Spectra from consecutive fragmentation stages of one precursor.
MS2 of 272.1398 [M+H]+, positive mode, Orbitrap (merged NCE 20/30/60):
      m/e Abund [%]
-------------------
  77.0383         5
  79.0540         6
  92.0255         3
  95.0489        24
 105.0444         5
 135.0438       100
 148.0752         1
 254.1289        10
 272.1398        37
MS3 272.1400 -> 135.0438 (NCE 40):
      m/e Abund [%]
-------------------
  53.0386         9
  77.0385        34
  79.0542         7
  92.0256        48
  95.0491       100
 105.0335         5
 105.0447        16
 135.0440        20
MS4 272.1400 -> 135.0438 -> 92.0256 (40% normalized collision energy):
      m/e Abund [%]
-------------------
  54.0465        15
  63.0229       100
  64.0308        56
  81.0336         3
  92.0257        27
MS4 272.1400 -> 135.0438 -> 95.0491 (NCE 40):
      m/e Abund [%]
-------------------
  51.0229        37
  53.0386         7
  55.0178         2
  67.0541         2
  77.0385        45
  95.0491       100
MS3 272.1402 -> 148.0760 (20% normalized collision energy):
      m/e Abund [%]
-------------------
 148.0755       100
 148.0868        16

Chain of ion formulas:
C15H18N3O2+ -(C7H11N3)-> C8H7O2+ -(C2H3O)-> C6H4O+
C15H18N3O2+ -(C7H11N3)-> C8H7O2+ -(C2O)-> C6H7O+
FORMULA: C15H17N3O2
SMILES: COc1ccccc1C(=O)Nc1n[nH]c(C2CC2)c1C
